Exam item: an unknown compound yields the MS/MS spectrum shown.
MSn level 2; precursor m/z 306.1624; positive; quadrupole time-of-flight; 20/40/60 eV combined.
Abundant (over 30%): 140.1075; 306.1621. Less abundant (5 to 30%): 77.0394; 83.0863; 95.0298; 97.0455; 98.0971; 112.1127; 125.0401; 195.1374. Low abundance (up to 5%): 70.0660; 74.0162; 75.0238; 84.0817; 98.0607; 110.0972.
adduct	[M+H]+
neutral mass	305.1540
precursor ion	C16H21FN3O2+
fragments	125.0401 C7H6FO+, 112.1127 C7H14N+, 98.0971 C6H12N+, 97.0455 C6H6F+, 95.0298 C6H4F+
formula	C16H20FN3O2
rdbe	8
groups	tertiary amine, benzene ring, piperidine, aryl fluoride
smiles	CC1CC(c2nc(COc3ccccc3F)no2)CCN1C
